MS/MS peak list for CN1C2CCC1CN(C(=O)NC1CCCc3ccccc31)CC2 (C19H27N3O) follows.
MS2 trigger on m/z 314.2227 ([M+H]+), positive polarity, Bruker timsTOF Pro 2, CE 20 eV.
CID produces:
mz:
184.1449,314.2230,167.1182,131.0858,141.1389
Height:
100,88,37,29,3
ion:
C9H18N3O+,C19H28N3O+,C9H15N2O+,C10H11+,C8H17N2+
Collision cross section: 178.8
